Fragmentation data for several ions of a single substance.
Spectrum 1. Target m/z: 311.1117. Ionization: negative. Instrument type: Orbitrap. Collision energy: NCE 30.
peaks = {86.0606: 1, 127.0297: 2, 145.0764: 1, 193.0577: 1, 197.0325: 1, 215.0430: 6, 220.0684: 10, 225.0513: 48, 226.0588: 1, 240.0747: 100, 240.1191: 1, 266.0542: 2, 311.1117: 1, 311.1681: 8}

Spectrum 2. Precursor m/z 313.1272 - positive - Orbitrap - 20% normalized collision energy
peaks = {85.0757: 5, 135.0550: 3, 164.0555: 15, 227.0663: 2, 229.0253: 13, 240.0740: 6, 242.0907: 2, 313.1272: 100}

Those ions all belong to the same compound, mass 312.1190 from 311.1117 as [M-H]-; 312.1199 from 313.1272 as [M+H]+.
Formula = C14H15F3N4O
Fragments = from the [M-H]- precursor, 240.0747 C11H9F3N3-, 220.0684 C11H8F2N3-
Smiles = CCNC(=O)CN(C)c1nc(C(F)(F)F)nc2ccccc12
